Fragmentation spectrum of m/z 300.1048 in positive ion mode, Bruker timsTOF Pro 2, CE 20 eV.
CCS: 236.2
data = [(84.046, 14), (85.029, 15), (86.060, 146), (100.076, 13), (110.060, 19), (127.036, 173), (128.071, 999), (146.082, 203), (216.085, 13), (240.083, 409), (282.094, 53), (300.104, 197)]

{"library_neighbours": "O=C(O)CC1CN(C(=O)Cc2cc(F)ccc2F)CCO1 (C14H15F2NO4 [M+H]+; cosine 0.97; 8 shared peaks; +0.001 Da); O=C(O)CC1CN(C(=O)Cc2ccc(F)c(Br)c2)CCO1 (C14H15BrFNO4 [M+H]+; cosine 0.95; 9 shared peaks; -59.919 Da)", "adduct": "[M+H]+", "neutral_mass": "299.0969", "formula": "C14H15F2NO4", "rdbe": "7", "smiles": "O=C(O)CC1CN(C(=O)Cc2cccc(F)c2F)CCO1"}
